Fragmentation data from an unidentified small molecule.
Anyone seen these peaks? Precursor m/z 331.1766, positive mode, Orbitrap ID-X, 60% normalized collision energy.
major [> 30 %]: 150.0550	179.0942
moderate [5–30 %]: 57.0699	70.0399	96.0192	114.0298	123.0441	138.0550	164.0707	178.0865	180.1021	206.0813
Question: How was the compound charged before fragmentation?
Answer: [M+H]+
Question: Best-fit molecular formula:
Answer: C17H22N4O3
Question: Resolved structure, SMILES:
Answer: O(C)c1ccc2c(c1)N(C(=O)c1ncn(C(C)(C)C)n1)CC(C)O2
